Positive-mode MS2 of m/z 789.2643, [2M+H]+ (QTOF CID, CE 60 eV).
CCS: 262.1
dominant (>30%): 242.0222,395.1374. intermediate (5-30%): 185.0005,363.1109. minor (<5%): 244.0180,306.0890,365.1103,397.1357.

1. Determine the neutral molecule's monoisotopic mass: 394.1295
2. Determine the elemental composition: C19H23ClN2O5
3. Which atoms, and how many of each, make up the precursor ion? C38H47Cl2N4O10+
4. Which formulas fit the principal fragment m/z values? 395.1374 C19H24ClN2O5+; 363.1109 C18H20ClN2O4+; 306.0890 C16H17ClNO3+; 242.0222 C10H9ClNO4+; 185.0005 C8H6ClO3+
5. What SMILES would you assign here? COc1cc(C(=O)N2CC3CC4CC3C2C4OC)cc(Cl)c1OCC(N)=O
